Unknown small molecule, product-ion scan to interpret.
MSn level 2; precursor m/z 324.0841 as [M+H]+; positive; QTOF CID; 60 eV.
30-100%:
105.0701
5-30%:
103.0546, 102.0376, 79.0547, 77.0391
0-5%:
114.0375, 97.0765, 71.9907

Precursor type [M+H]+; M(neutral) = 324.0841 - 1.0073 = 323.0768 Da.
Accurate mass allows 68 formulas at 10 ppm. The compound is C14H17N3O2S2 (+1.9 ppm, 8 rings plus double bonds).
Going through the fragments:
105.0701 C8H9+, loss of C6H9N3O2S2
103.0546 C8H7+, loss of C6H11N3O2S2
79.0547 C6H7+, loss of C8H11N3O2S2
77.0391 C6H5+, loss of C8H13N3O2S2; phenyl
Fragment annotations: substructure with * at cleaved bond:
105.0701 *Cc1ccccc1C
103.0546 *Cc1ccccc1C
79.0547 *c1ccccc1*
77.0391 *c1ccccc1*
Solution: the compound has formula C14H17N3O2S2 and SMILES S(=O)(=O)(Cc1ccccc1C)c1nnc(N2CCCC2)s1.
